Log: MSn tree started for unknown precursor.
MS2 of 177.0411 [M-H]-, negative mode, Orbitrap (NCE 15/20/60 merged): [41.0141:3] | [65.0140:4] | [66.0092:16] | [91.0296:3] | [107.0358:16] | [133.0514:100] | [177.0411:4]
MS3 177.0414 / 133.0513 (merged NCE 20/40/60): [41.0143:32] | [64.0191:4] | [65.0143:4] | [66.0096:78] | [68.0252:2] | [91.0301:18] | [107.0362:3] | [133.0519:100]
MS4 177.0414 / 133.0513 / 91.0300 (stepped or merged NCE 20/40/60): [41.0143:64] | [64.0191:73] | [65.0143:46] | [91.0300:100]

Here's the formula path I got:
C7H5N4O2-, minus CO2 gives C6H5N4-, minus CH2N2 gives C5H3N2-
Elemental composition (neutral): C7H6N4O2
Output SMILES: n1cnn2cc(C(=O)O)c(C)nc12
